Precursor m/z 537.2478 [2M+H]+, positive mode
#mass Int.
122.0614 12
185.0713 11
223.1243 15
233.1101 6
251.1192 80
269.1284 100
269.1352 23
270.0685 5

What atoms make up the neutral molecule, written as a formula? C16H16N2O2. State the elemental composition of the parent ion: C32H33N4O4+. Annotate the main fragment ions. 269.1284 C16H17N2O2+; 251.1192 C16H15N2O+; 223.1243 C15H15N2+; 185.0713 C11H9N2O+; 122.0614 C7H8NO+. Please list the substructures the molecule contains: amide, alcohol, benzene ring, pyridine, pyrrolidine. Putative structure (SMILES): O=C(c1nccc2ccccc12)N1CC(O)C2(CC2)C1. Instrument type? Bruker timsTOF Pro 2. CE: 40 eV. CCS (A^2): 225.6.
